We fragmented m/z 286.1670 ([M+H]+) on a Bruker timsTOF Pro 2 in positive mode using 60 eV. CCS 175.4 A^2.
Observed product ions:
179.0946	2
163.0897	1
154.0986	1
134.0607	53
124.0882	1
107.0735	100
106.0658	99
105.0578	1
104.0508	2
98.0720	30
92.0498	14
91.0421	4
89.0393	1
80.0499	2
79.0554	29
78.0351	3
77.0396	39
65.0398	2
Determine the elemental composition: C15H19N5O. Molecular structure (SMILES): Cc1ccc(CC(=O)N2CC(n3nc(C)nc3C)C2)cn1.
